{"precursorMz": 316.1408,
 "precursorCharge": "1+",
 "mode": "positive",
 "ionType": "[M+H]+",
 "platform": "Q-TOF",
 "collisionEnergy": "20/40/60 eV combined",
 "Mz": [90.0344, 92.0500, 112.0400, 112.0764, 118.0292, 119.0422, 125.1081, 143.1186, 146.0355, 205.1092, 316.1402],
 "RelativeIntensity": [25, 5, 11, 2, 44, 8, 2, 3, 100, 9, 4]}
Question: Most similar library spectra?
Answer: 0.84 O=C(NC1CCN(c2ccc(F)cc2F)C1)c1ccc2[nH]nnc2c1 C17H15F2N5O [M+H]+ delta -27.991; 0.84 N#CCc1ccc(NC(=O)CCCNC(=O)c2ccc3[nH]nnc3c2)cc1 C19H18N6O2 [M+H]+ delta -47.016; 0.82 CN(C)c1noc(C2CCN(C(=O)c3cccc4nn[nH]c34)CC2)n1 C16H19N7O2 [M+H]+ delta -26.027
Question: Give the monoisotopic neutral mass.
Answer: 315.1331
Question: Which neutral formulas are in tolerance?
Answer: C15H17N5O3 (+1.2 ppm), C12H18FN5O4 (-2.4 ppm), C11H25NO7S (-5.2 ppm), C9H22ClN5O5 (+8.2 ppm), C12H27ClNO4P (-9.8 ppm); 35 CHNOPSFCl formulas within 10 ppm
Question: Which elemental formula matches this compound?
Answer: C15H17N5O3
Question: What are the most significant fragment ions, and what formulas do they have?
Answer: 205.1092 C10H13N4O+, 146.0355 C7H4N3O+, 112.0400 C5H6NO2+
Question: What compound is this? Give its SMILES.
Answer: CCCN(C(=O)c1ccc2[nH]nnc2c1)C1CC(=O)N(C)C1=O
